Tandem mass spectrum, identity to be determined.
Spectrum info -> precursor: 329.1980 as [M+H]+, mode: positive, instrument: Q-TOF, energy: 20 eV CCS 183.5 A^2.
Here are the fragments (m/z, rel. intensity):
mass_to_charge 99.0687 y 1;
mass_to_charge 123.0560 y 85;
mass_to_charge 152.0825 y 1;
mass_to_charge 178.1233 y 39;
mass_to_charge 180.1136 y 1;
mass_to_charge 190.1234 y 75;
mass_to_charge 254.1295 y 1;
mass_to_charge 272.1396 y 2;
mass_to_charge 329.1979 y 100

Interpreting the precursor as [M+H]+ gives M = 329.1980 - 1.0073, i.e. 328.1907 Da.
30 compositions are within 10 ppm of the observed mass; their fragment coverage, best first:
C18H24N4O2 +2.4 ppm, 100%
C16H29N2O3P -2.6 ppm, 100%
C11H21FN10O +7.1 ppm, 100%
Tied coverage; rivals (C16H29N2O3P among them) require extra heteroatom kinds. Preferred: C18H24N4O2, +2.4 ppm, RDBE 9.
Major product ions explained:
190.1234 C12H16NO+, loss of C6H9N3O
178.1233 C11H16NO+, loss of C7H9N3O
123.0560 C6H7N2O+, loss of C12H18N2O
Each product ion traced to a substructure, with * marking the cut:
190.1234 *CC1OCCN(C)C1c1ccccc1
178.1233 *C1OCCN(C)C1c1ccccc1
123.0560 *C(=O)c1cn(C)nc1C
Our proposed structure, Cc1nn(C)cc1C(=O)NCC1OCCN(C)C1c1ccccc1, matches the formula C18H24N4O2.
